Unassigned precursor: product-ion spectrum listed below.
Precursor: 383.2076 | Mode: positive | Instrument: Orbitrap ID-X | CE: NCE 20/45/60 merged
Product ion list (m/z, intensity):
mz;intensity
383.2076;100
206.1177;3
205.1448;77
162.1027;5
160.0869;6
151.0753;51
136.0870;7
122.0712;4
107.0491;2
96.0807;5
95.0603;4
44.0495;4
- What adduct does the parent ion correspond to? [M+H]+
- Composition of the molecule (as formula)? C21H26N4O3
- SMILES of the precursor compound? COc1ccc(CC(=O)N2CC3CN(c4nccc(C)n4)CC3C2)cc1OC
